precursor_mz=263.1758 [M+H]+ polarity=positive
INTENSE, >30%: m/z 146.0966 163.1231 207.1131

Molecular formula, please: C15H22N2O2. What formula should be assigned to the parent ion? C15H23N2O2+. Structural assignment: O(C(=O)NCC1CNc2ccccc2C1)C(C)(C)C. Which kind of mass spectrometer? Orbitrap ID-X. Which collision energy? NCE 20%.
